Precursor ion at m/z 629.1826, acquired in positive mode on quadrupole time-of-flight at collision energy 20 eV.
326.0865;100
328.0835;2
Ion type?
[2M+Na]+
Molecular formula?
C13H21NO3S2
Annotate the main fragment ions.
326.0865 C13H21NNaO3S2+
